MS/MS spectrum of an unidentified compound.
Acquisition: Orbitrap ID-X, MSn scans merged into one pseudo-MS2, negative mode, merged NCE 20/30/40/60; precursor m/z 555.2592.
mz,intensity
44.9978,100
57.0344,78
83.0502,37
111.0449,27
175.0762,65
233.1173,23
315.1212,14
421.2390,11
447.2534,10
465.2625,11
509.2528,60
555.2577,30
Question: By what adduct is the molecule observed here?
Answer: [M+HCOO]-
Question: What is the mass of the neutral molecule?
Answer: 510.2618
Question: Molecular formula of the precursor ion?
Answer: C31H39O9-
Question: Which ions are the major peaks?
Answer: 509.2528 C30H37O7-; 465.2625 C29H37O5-; 233.1173 C14H17O3-; 175.0762 C11H11O2-; 111.0449 C6H7O2-; 83.0502 C5H7O-; 57.0344 C3H5O-; 44.9978 CHO2-
Question: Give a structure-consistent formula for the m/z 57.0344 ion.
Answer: C3H5O-
Question: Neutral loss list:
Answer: CH2O2 (formic acid from the adduct) to 509.2528
Question: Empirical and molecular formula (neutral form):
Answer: C30H38O7
Question: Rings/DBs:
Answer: 12
Question: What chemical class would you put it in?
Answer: Lipids and lipid-like molecules > Prenol lipids
Question: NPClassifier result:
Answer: Terpenoids > Sesquiterpenoids
Question: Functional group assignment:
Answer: lactone; ketone; alcohol
Question: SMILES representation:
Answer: C=C1C(=O)OC2CC(C)C3(O)C=C(C(C)=O)C4(CC3CC12)C(=O)OC1CC(C)C(CCC(C)=O)=CCC14
